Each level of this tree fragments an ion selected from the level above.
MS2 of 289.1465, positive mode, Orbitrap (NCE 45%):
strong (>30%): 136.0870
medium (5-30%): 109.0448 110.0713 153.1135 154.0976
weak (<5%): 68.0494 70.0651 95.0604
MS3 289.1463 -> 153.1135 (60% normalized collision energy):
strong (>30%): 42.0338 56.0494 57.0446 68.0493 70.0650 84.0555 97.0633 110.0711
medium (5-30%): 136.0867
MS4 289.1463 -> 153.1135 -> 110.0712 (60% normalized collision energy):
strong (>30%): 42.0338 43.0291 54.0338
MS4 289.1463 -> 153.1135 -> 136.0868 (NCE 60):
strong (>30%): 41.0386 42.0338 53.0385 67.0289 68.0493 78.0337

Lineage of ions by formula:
C15H18FN4O+ -(C8H5FO)-> C7H13N4+ -(C2H5N)-> C5H8N3+
C15H18FN4O+ -(C8H5FO)-> C7H13N4+ -(H3N)-> C7H10N3+
Q: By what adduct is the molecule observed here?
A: [M+H]+
Q: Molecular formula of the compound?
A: C15H17FN4O
Q: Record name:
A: 2-(4-fluorophenyl)-N-{2-methyl-5H,6H,7H,8H-[1,2,4]triazolo[1,5-a]pyridin-6-yl}acetamide
Q: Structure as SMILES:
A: Cc1nc2n(n1)CC(NC(=O)Cc1ccc(F)cc1)CC2
